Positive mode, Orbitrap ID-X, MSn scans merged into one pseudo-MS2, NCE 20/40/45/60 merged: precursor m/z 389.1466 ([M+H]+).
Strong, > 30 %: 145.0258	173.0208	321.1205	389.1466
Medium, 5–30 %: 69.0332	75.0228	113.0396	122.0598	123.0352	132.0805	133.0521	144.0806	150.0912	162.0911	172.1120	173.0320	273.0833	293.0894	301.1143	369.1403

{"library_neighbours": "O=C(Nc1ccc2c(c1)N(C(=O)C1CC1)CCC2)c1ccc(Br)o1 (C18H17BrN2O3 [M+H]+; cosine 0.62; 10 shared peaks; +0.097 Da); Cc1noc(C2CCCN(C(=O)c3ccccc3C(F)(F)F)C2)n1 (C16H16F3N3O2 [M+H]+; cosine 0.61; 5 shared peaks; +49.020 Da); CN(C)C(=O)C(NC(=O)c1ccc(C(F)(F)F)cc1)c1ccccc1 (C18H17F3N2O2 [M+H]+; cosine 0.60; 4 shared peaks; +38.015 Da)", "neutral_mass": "388.1399", "formula": "C21H19F3N2O2", "precursor_ion": "C21H20F3N2O2+", "fragments": "321.1205 C17H16F3N2O+; 293.0894 C15H12F3N2O+; 173.0208 C8H4F3O+; 172.1120 C12H14N+; 162.0911 C10H12NO+; 145.0258 C7H4F3+; 122.0598 C7H8NO+; 69.0332 C4H5O+", "groups": "amide; benzene ring; trifluoromethyl", "smiles": "O=C(Nc1ccc2c(c1)N(C(=O)C1CC1)CCC2)c1ccc(C(F)(F)F)cc1"}
